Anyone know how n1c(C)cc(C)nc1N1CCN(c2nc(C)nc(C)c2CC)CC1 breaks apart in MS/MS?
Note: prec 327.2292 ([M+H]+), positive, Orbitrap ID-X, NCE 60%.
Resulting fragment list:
109.0755;4, 125.0703;10, 148.0863;11, 150.1020;16, 161.0941;6, 163.1098;10, 176.1177;100, 178.1334;63
